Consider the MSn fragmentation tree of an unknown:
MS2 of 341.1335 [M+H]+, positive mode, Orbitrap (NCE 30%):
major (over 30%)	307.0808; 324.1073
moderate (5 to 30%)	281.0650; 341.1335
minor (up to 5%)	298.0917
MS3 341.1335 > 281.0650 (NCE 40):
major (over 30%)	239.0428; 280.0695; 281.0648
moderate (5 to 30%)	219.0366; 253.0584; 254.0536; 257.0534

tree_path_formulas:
C14H16F3N6O+ -(C2H8N2)-> C12H8F3N4O+
Q: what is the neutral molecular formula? C14H15F3N6O. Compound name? Syk Inhibitor II. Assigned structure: NCCNc1ncc(C(N)=O)c(Nc2cccc(C(F)(F)F)c2)n1.
